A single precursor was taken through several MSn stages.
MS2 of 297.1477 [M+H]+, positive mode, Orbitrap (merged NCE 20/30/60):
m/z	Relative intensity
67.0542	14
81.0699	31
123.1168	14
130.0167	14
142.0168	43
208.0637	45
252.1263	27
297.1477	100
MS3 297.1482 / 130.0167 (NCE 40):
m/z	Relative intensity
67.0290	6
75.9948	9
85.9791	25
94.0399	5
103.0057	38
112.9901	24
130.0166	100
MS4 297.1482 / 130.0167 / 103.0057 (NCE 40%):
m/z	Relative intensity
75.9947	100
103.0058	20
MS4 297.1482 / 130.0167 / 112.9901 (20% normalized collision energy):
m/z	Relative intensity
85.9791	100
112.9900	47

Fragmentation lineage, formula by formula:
C14H22ClN4O+, minus C10H17NO gives C4H5ClN3+, minus CHN gives C3H4ClN2+
C14H22ClN4O+, minus C10H17NO gives C4H5ClN3+, minus H3N gives C4H2ClN2+
formula: C14H21ClN4O
smiles: CC(C)(CC1CCCN(c2ncncc2Cl)C1)C(N)=O
